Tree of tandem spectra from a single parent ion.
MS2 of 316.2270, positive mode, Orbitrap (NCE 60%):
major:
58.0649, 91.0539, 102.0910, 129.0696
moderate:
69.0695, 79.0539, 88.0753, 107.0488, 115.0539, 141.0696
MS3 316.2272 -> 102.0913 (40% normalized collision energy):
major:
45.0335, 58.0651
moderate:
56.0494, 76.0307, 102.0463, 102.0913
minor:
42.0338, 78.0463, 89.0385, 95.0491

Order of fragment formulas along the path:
C20H30NO2+ -(C15H18O)-> C5H12NO+
{"adduct": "[M+H]+", "formula": "C20H29NO2", "smiles": "CCN(CC#CCC(O)(c1ccccc1)C1CCCC1)CCO"}
